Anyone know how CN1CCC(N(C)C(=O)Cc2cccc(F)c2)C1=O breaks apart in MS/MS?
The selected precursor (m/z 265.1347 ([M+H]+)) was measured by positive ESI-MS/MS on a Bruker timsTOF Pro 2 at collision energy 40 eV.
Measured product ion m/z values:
{"masses": [70.066, 83.030, 101.108, 109.045, 111.092, 129.103],
 "heights": [3, 7, 4, 100, 6, 43],
 "ann": ["C4H8N+", "", "C5H13N2+", "C7H6F+", "C6H11N2+", "C6H13N2O+"]}
Collision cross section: 158.8
